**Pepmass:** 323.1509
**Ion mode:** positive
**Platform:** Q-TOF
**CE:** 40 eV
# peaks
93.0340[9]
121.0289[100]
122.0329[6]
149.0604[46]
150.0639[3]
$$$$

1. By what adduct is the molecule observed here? [M+H]+
2. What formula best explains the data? C18H18N4O2
3. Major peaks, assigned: 149.0604 C9H9O2+; 121.0289 C7H5O2+; 93.0340 C6H5O+
4. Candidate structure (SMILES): CCOc1ccc(C(=O)Nc2ccccc2-c2nncn2C)cc1
5. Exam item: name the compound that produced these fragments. 4-ethoxy-N-[2-(4-methyl-4H-1,2,4-triazol-3-yl)phenyl]benzamide
